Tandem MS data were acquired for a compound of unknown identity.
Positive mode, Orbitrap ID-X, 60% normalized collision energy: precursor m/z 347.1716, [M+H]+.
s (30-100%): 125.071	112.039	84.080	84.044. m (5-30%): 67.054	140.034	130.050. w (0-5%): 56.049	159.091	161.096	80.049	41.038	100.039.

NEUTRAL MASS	346.1641
PRECURSOR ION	C17H23N4O4+
FRAGMENTS	125.071 C6H9N2O+, 112.039 C5H6NO2+, 84.080 C5H10N+, 84.044 C4H6NO+, 67.054 C5H7+
DIAGNOSTIC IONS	84.080 = tetrahydropyridinium (piperidine type)
FORMULA	C17H22N4O4
RDBE	9
GROUPS	amide; imide; piperidine; pyrimidine
SMILES	CCc1cnc(OC2CCN(C(=O)CN3C(=O)CCC3=O)CC2)nc1
